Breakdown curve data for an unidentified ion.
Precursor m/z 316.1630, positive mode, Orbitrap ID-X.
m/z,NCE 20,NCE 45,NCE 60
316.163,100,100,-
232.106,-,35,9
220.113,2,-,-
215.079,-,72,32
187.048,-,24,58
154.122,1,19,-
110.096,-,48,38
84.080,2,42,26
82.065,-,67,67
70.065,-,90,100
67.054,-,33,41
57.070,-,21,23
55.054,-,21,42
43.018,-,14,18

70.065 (C4H8N+) becomes the base peak at high energy, while 316.163 (C15H21F3N3O+) holds that role at low energy.
adduct: [M+H]+
fragments: 232.106 C10H13F3N3+; 215.079 C10H10F3N2+; 187.048 C8H6F3N2+; 154.122 C9H16NO+; 110.096 C7H12N+; 84.080 C5H10N+; 82.065 C5H8N+; 70.065 C4H8N+
formula: C15H20F3N3O
smiles: FC(F)(F)c1ccnc(NC2CCN(C3CCOCC3)C2)c1
name: N-[1-(oxan-4-yl)pyrrolidin-3-yl]-4-(trifluoromethyl)pyridin-2-amine
